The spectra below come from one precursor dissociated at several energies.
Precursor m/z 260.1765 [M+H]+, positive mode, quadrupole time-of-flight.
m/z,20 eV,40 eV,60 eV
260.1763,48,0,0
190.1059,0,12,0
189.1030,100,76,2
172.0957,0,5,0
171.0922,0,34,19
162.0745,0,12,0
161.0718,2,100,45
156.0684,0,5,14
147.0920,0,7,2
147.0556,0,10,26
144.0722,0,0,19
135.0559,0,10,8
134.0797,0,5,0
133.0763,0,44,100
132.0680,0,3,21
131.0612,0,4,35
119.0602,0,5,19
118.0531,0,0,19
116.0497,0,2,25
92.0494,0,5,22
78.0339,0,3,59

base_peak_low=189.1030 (C11H13N2O+); base_peak_high=133.0763 (C8H9N2+)
1. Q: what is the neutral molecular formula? C15H21N3O
2. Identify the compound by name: 3-(3-methylazetidine-1-carbonyl)-2-(piperidin-1-yl)pyridine
3. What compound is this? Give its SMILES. CC1CN(C(=O)c2cccnc2N2CCCCC2)C1
